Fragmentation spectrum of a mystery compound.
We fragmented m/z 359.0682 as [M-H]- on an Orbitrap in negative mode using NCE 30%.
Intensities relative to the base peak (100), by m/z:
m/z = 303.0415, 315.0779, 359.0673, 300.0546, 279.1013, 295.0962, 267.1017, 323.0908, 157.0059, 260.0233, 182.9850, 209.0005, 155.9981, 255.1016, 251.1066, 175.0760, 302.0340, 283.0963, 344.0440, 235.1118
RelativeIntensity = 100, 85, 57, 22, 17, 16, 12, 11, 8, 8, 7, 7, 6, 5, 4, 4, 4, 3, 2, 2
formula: C19H17ClO5
smiles: CC=C(C)c1cc(O)c(C)c2c1Oc1cc(O)c(Cl)c(C)c1C(=O)O2
name: 2-Chlorounguinol
main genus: Aspergillus
